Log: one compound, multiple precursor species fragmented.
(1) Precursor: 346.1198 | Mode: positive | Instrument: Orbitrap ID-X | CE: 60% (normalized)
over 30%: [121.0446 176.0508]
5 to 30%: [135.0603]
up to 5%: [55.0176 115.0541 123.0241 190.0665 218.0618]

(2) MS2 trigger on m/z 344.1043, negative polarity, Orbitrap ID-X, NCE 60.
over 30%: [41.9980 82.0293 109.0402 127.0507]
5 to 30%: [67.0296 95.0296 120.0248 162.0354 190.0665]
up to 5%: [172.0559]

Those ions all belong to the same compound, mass 345.1125 from 346.1198 as [M+H]+; 345.1116 from 344.1043 as [M-H]-.
formula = C17H16FN3O4
fragments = from the [M-H]- precursor, 127.0507 C5H7N2O2-; 109.0402 C5H5N2O-; 82.0293 C4H4NO-; 67.0296 C3H3N2-; 41.9980 CNO-
smiles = O=C1CCC(NC(=O)CCc2ncc(-c3ccc(F)cc3)o2)C(=O)N1
